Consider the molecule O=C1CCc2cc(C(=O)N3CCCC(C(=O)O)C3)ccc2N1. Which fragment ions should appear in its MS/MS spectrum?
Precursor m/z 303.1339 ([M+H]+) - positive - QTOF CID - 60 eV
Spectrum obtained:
strong (>30%): 91.056 [C7H7+] 117.058 [C8H7N+] 118.066 [C8H8N+] 146.061 [C9H8NO+] 174.056 [C10H8NO2+]
medium (5-30%): 77.040 [C6H5+] 104.051 [C7H6N+] 132.045 [C8H6NO+]
CCS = 172.5
